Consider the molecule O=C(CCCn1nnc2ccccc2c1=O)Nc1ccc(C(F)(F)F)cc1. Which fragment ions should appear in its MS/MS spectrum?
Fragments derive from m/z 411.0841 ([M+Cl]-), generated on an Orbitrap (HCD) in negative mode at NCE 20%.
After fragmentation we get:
<peak_mz>146.0351 206.9717 375.1058</peak_mz>
<intensity>100.0 13.4 30.6</intensity>
